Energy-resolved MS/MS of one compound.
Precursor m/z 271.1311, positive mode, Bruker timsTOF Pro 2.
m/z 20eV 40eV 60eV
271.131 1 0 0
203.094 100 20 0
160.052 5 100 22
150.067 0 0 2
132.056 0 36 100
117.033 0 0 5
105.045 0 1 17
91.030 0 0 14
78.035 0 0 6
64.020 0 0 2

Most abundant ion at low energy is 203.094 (C10H11N4O+); at high energy it is 132.056 (C7H6N3+).
ADDUCT	[M+H]+
FRAGMENTS	203.094 C10H11N4O+, 160.052 C8H6N3O+, 132.056 C7H6N3+, 91.030 C5H3N2+
FORMULA	C13H14N6O
SMILES	Cn1cnc2cc(C(=O)NCCn3ccnc3)cnc21
